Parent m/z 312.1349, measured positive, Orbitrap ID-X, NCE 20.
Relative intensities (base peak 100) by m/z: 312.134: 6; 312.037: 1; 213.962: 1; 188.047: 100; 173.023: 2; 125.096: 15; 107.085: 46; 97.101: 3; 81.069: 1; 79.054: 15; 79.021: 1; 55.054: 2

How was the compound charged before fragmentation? [M+H]+
State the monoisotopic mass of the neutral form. 311.1288
Molecular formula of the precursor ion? C16H23ClNO3+
Interpreted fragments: 188.047 C8H11ClNO2+, 125.096 C8H13O+, 107.085 C8H11+, 79.054 C6H7+
Propose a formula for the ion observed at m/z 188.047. C8H11ClNO2+
To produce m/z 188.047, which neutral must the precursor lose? C8H12O
Write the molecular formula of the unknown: C16H22ClNO3
Rings/DBs: 6
Which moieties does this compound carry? amide, methoxy, benzene ring, aryl chloride
SMILES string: COc1cc(NC(=O)CCC2CCCC2)c(OC)cc1Cl
